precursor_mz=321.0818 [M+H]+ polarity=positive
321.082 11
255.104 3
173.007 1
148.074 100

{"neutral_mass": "320.0743", "candidate_formulas": "C12H16O10 (+0.6 ppm), C14H13FN4O2S (+0.6 ppm), C11H17ClF4N2S (+2.5 ppm), C9H8F4N8O (-3.7 ppm); 36 CHNOPSFCl formulas within 5 ppm", "formula": "C14H13FN4O2S", "fragments": "148.074 C7H8N4+", "smiles": "S(=O)(=O)(Nc1cccn2nc(C)nc12)c1ccc(F)c(C)c1", "name": "4-FLUORO-3-METHYL-N-{2-METHYL-[1,2,4]TRIAZOLO[1,5-A]PYRIDIN-8-YL}BENZENE-1-SULFONAMIDE", "instrument": "Orbitrap ID-X", "collision_energy": "NCE 30%"}
